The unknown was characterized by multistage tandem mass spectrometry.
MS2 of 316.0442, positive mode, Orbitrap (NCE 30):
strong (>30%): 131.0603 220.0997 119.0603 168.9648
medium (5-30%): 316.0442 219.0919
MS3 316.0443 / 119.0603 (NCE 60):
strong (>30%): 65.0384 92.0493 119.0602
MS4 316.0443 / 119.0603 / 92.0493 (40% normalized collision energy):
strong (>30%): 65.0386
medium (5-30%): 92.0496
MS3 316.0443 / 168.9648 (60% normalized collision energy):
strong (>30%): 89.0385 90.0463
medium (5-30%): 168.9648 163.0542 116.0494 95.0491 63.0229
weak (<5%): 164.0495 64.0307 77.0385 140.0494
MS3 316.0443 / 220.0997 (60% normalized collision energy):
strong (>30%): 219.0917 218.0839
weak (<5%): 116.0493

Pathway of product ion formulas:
C15H15BrN3+, minus C8H8BrN gives C7H7N2+, minus CHN gives C6H6N+
C15H15BrN3+, minus C8H9N3 gives C7H6Br+
C15H15BrN3+, minus BrH3N gives C15H12N2+
- Precursor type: [M+H]+
- Give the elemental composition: C15H14BrN3
- Which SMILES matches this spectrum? Brc1ccc(CNCc2nc3ccccc3[nH]2)cc1
